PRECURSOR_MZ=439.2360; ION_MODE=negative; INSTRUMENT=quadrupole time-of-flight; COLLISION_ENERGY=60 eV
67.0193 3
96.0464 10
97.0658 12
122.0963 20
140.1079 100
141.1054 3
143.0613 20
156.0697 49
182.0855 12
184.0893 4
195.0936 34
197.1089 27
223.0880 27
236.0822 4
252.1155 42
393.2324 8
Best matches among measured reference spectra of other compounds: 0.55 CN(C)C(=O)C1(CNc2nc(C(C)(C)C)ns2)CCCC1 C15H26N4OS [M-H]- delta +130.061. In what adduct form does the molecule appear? [M+HCOO]-. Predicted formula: C23H30N4O2. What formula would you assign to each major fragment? 252.1155 C15H14N3O-, 156.0697 C10H8N2-, 140.1079 C8H14NO-. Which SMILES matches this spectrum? CN(C)C(=O)C1(CNC(=O)C2CCn3c(cnc3-c3ccccc3)C2)CCCC1.
